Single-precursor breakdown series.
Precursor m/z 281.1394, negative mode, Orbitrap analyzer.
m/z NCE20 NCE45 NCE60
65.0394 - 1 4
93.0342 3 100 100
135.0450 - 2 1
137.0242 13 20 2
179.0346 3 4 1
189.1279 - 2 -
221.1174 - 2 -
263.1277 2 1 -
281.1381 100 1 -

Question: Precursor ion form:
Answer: [M-H]-
Question: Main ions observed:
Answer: 137.0242 C7H5O3-, 93.0342 C6H5O-
Question: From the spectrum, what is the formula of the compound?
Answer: C15H22O5
Question: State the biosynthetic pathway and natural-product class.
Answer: Terpenoids > Sesquiterpenoids
Question: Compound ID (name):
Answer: 12-Hydroxysydonic acid
Question: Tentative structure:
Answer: CC(CO)CCCC(C)(O)c1ccc(C(=O)O)cc1O
